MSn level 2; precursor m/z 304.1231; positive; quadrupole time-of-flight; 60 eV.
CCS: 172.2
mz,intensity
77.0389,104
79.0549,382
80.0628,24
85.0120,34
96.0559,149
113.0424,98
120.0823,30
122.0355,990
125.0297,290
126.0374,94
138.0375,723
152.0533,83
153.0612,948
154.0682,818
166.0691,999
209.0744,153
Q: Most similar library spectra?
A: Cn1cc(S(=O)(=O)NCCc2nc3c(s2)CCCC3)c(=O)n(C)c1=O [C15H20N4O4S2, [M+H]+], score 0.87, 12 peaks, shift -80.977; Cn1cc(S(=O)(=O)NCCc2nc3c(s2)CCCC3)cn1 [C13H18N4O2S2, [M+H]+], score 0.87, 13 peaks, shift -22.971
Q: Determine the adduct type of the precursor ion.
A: [M+H]+
Q: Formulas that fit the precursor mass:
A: C14H17N5OS (+1.5 ppm), C10H22FNO6S (+2.1 ppm), C13H22ClN3OS (-4.6 ppm), C8H17ClF3N7 (-9.2 ppm); 35 CHNOPSFCl formulas within 10 ppm
Q: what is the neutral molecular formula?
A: C14H17N5OS
Q: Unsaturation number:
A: 9
Q: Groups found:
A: urea; thiazole
Q: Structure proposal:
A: C(CNC(=O)Nc1cccnn1)c1nc2c(s1)CCCC2
Q: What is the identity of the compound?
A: 1-(pyridazin-3-yl)-3-[2-(4,5,6,7-tetrahydro-1,3-benzothiazol-2-yl)ethyl]urea
